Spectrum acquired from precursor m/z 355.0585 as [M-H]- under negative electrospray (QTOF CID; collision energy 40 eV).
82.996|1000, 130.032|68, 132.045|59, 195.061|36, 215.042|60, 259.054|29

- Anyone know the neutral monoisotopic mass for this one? 356.0653
- Identify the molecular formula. C18H16N2O2S2
- Structure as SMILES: O=C(NCc1cccs1)c1cccc(C(=O)NCc2cccs2)c1
- Name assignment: N1,N3-bis[(thiophen-2-yl)methyl]benzene-1,3-dicarboxamide
